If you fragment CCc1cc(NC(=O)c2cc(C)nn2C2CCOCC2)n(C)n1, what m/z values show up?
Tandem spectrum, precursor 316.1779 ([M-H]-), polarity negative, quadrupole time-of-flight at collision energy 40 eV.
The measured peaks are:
**30-100%** 81.0459
**5-30%** 124.0769 232.1205 316.1779
Ion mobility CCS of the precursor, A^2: 185.8
